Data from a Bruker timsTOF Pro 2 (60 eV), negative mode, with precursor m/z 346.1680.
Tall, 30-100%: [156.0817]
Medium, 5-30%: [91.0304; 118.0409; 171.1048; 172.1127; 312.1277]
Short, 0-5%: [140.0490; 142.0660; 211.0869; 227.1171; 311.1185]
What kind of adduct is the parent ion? [M-H]-. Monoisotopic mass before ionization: 347.1746. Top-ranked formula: C20H21N5O. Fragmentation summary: 312.1277 C19H14N5-; 172.1127 C12H14N-; 171.1048 C12H13N-; 156.0817 C11H10N-; 118.0409 C6H4N3-. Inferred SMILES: CC(C)(C)c1ccc2cc(C(=O)NCc3nnc4ccccn34)[nH]c2c1. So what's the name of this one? 6-tert-butyl-N-({[1,2,4]triazolo[4,3-a]pyridin-3-yl}methyl)-1H-indole-2-carboxamide.
